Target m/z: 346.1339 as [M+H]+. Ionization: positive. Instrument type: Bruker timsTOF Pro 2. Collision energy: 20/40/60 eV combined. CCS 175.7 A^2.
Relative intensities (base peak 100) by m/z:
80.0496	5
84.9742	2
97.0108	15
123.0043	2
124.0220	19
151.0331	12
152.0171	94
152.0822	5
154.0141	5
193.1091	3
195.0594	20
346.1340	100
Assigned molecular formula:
C16H19N5O2S
Tentative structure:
COc1ccnc(N2CCN(C(=O)c3csc(C4CC4)n3)CC2)n1
Substance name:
2-[4-(2-cyclopropyl-1,3-thiazole-4-carbonyl)piperazin-1-yl]-4-methoxypyrimidine
